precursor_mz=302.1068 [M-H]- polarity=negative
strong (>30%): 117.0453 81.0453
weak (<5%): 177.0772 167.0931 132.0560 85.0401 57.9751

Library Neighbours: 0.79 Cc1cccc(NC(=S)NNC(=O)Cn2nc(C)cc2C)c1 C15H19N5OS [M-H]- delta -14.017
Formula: C14H17N5OS
Fragments: 167.0931 C7H11N4O-; 117.0453 C7H5N2-; 85.0401 C3H5N2O-; 81.0453 C4H5N2-; 57.9751 CNS-
Rdbe: 9
Smiles: Cc1cnn(CCC(=O)NNC(=S)Nc2ccccc2)c1
Instrument: Orbitrap ID-X
Collision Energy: NCE 60
